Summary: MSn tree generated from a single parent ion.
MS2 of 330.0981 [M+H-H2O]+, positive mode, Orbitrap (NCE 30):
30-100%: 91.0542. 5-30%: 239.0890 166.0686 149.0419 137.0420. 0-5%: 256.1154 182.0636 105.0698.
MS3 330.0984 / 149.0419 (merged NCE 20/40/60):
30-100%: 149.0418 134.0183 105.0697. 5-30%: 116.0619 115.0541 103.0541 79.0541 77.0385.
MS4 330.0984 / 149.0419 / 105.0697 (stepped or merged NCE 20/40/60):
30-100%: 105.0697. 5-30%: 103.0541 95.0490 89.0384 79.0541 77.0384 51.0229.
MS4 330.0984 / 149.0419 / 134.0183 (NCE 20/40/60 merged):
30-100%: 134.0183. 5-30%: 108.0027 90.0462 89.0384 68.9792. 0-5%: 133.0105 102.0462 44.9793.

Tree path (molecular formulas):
C18H20NOS2+, minus C9H11NOS gives C9H9S+, minus CS gives C8H9+
C18H20NOS2+, minus C9H11NOS gives C9H9S+, minus CH3 gives C8H6S+
- Molecular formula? C18H21NO2S2
- Proposed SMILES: O=C(CSCc1ccccc1)NCC1(O)CCCc2sccc21
- Substance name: 2-(benzylsulfanyl)-N-[(4-hydroxy-4,5,6,7-tetrahydro-1-benzothiophen-4-yl)methyl]acetamide
